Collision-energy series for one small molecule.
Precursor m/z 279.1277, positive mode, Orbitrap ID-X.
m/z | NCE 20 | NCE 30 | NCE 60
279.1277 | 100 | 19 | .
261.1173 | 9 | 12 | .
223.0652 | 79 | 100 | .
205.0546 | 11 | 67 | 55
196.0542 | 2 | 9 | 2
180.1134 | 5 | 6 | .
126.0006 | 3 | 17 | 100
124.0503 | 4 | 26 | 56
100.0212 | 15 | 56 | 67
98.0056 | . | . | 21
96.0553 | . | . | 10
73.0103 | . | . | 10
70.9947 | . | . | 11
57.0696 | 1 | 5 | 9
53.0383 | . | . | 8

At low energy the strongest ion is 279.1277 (C13H19N4OS+), but at high energy 126.0006 (C5H4NOS+) outgrows it.
1. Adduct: [M+H]+
2. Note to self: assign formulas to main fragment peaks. 261.1173 C13H17N4S+; 223.0652 C9H11N4OS+; 205.0546 C9H9N4S+; 126.0006 C5H4NOS+; 124.0503 C5H6N3O+; 100.0212 C4H6NS+; 98.0056 C4H4NS+; 96.0553 C4H6N3+
3. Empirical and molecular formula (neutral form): C13H18N4OS
4. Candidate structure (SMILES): CCC(C)n1nc(NC(=O)c2scnc2C)cc1C
